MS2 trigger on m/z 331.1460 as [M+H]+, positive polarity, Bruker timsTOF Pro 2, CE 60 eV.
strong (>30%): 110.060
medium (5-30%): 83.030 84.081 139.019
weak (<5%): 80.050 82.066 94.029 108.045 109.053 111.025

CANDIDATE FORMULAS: C19H23O3P (+0.7 ppm), C18H19FN2O3 (+2.3 ppm), C13H28ClFN2S2 (+6.3 ppm); 59 CHNOPSFCl formulas within 10 ppm
FORMULA: C18H19FN2O3
PRECURSOR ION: C18H20FN2O3+
FRAGMENTS: 139.019 C7H4FO2+, 110.060 C6H8NO+, 84.081 C5H10N+, 83.030 C5H4F+, 82.066 C5H8N+
SMILES: C1CC(Oc2ccncc2C)CCN1C(=O)c1c(O)cccc1F
NAME: 3-fluoro-2-{4-[(3-methylpyridin-4-yl)oxy]piperidine-1-carbonyl}phenol
